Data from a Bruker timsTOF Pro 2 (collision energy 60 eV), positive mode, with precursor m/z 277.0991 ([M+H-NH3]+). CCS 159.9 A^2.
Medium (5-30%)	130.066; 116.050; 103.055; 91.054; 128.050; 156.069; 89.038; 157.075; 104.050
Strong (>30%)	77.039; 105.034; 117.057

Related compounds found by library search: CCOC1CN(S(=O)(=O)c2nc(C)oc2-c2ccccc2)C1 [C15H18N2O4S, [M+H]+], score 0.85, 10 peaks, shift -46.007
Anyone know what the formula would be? C17H15N3O2
Top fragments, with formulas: 105.034 C7H5O+, 91.054 C7H7+, 77.039 C6H5+
What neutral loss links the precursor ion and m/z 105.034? C10H8N2O
SMILES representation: NC(=O)c1ccccc1OCc1ccn(-c2ccccc2)n1
